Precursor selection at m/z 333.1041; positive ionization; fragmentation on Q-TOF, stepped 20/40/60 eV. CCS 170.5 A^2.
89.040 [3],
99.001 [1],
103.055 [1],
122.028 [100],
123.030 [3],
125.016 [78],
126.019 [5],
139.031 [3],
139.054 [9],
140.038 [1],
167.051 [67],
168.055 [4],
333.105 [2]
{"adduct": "[M+H]+", "formula": "C14H21ClN2O3S", "fragments": "122.028 C3H8NO2S+", "groups": "amide, sulfonamide, benzene ring, aryl chloride", "smiles": "CC(NS(C)(=O)=O)C(=O)NC(C)(C)Cc1ccccc1Cl"}
